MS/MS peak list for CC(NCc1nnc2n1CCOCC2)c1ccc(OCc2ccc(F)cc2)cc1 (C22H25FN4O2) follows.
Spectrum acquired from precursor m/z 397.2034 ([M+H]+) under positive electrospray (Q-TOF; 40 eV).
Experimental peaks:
83.0301|4  96.0561|5  109.0452|100  140.0829|25  152.0823|29  169.1089|42
